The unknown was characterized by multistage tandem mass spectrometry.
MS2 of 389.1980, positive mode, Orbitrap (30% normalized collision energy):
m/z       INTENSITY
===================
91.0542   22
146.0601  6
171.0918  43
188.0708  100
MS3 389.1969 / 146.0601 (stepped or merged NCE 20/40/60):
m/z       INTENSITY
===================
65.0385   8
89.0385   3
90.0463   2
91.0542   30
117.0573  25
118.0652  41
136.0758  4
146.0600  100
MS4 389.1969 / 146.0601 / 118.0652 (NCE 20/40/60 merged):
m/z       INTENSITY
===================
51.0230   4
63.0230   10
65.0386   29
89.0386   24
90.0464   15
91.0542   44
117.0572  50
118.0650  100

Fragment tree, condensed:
C23H25N4O2+, minus C14H17N3O gives C9H8NO+, minus CO gives C8H8N+
Adduct	[M+H]+
Formula	C23H24N4O2
Smiles	c1ccccc1Cn1ccnc1CN(C)C(=O)c1ccc2c(c1)CCN2C(C)=O
